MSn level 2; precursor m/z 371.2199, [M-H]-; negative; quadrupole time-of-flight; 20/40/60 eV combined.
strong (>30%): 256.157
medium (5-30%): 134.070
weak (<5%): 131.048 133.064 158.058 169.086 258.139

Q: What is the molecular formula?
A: C19H28N6O2
Q: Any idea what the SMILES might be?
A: O(NC(=O)N1CCc2nnc(N3CC4CN(C)CC4C3)cc2C1)C(C)C=C
